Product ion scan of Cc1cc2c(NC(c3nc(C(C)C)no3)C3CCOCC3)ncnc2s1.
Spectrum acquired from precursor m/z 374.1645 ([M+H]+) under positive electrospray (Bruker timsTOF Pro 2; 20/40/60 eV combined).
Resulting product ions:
strong (>30%): 262.101 374.165
medium (5-30%): 97.065 149.017 166.044 178.044 232.091 234.071 264.099
weak (<5%): 67.055 69.070 79.054 150.025 151.032 179.051 191.040
CCS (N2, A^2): 195.1
